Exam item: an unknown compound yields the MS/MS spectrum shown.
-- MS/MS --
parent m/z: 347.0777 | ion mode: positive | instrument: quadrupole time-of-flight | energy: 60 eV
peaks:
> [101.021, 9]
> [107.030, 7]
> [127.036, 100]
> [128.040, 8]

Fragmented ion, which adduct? [M+H]+
Determine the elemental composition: C16H12F2N4OS
Detected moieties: amide; benzene ring; thiazole; aryl fluoride
Canonical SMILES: C(=O)(c1csc(-c2cnccn2)n1)N(C)Cc1ccc(F)cc1F
